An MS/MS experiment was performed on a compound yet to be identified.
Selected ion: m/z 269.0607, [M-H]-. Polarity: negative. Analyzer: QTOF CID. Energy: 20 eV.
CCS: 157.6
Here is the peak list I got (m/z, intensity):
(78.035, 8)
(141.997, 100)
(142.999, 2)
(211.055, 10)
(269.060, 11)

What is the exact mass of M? 270.0674. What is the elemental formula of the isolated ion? C11H13N2O4S-. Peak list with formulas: 211.055 C9H11N2O2S-, 141.997 C5H4NO2S-, 78.035 C5H4N-. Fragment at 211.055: C9H11N2O2S-. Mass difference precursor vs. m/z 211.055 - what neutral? C2H2O2. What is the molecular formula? C11H14N2O4S. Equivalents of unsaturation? 6. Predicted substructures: carboxylic acid, sulfonamide, pyridine. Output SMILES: O=C(O)CN(CC1CC1)S(=O)(=O)c1cccnc1.
